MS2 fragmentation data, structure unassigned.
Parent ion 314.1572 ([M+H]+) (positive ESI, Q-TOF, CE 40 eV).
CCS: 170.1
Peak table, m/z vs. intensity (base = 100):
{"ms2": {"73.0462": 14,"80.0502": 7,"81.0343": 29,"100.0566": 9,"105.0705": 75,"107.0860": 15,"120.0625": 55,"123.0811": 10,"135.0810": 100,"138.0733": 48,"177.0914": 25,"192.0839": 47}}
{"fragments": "192.0839 C8H12F2NO2+, 177.0914 C11H13O2+, 138.0733 C5H10F2NO+, 120.0625 C5H8F2N+, 105.0705 C5H10FO+", "formula": "C16H21F2NO3", "groups": "amide, alcohol, benzene ring, pyrrolidine", "smiles": "Cc1cccc(OCCC(=O)N2CC(F)(F)CC2CO)c1C"}
